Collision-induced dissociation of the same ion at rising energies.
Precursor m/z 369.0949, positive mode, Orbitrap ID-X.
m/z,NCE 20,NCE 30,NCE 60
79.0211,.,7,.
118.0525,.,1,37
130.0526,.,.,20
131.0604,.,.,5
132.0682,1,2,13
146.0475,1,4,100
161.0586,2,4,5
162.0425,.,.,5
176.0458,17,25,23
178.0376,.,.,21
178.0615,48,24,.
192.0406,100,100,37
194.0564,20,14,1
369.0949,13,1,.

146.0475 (C8H6N2O+) becomes the base peak at high energy, while 192.0406 (C8H6N3O3+) holds that role at low energy.
Q: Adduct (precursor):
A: [M+H]+
Q: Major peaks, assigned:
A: 194.0564 C8H8N3O3+, 192.0406 C8H6N3O3+, 178.0615 C8H8N3O2+, 176.0458 C8H6N3O2+, 146.0475 C8H6N2O+, 132.0682 C8H8N2+, 130.0526 C8H6N2+, 118.0525 C7H6N2+
Q: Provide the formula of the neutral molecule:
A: C16H12N6O5
Q: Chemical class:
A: Organoheterocyclic compounds > Benzimidazoles
Q: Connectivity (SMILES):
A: O=[N+]([O-])c1ccc2nc(COCc3nc4ccc([N+](=O)[O-])cc4[nH]3)[nH]c2c1
